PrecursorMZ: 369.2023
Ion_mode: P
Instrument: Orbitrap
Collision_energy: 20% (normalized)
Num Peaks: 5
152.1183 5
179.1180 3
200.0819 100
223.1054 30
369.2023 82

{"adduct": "[M+H]+", "formula": "C19H24N6O2", "fragments": "200.0819 C11H10N3O+, 152.1183 C8H14N3+", "smiles": "Cc1cc(C)n(-c2ccc(C(=O)N3CCC(N4CCNC4=O)CC3)cn2)n1"}
